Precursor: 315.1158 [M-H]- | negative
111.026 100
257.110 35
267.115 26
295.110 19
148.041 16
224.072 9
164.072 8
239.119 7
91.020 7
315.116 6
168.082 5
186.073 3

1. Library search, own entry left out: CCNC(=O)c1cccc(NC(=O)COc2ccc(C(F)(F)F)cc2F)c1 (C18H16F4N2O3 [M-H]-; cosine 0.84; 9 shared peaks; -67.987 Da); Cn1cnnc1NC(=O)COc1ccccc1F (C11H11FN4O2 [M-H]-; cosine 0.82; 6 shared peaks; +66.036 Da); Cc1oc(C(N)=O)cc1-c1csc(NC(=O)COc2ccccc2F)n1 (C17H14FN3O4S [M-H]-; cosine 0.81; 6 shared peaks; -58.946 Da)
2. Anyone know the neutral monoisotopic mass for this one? 316.1223
3. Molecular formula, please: C17H17FN2O3
4. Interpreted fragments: 295.110 C17H15N2O3-; 257.110 C15H14FN2O-; 239.119 C15H15N2O-; 164.072 C9H10NO2-; 111.026 C6H4FO-
5. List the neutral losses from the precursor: FH (hydrogen fluoride) to 295.110
6. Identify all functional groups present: amide; benzene ring; aryl fluoride
7. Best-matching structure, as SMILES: CCNC(=O)c1cccc(NC(=O)COc2ccccc2F)c1
8. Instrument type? Bruker timsTOF Pro 2
9. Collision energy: stepped 20/40/60 eV
10. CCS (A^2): 179.8
